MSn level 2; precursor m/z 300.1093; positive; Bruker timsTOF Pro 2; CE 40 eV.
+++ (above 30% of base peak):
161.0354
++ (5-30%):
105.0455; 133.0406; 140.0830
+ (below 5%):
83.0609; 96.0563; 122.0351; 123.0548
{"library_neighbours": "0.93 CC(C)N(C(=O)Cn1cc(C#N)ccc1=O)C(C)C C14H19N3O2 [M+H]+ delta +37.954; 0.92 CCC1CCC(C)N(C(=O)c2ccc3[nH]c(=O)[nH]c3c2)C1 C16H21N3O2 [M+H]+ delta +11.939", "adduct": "[M+H]+", "formula": "C14H13N5O3", "smiles": "O=C1CCC(c2noc(-c3cccc4[nH]c(=O)[nH]c34)n2)CN1"}
